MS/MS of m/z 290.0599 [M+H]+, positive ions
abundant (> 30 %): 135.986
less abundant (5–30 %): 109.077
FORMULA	C13H11N3O3S
FRAGMENTS	135.986 C6H2NOS+, 109.077 C6H9N2+
SMILES	N#Cc1csc(C(=O)N(C2CC2)C2CC(=O)NC2=O)c1
INSTRUMENT	Bruker timsTOF Pro 2
COLLISION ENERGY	20 eV
CCS	165.5
